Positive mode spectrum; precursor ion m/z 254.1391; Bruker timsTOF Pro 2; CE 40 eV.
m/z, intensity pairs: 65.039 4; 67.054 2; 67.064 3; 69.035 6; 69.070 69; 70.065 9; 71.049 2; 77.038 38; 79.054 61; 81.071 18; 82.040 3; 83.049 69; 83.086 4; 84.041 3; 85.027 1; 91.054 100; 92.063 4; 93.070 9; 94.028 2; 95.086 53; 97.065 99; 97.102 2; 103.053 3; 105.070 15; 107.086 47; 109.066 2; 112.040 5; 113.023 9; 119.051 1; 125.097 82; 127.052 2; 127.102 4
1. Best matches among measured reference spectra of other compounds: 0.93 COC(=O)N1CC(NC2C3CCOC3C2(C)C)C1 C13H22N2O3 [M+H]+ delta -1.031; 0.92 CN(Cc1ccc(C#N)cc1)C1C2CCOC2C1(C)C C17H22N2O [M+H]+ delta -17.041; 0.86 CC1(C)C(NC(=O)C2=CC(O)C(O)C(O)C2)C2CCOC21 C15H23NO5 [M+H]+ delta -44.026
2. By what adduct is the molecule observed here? [M+H]+
3. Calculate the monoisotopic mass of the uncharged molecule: 253.1314
4. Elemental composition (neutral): C13H19NO4
5. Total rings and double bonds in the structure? 5
6. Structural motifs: carboxylic acid, amide
7. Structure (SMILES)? CC1(C)C(NC(=O)C2CC2C(=O)O)C2CCOC21
8. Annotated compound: rac-(1R,2R)-2-({7,7-dimethyl-2-oxabicyclo[3.2.0]heptan-6-yl}carbamoyl)cyclopropane-1-carboxylic acid
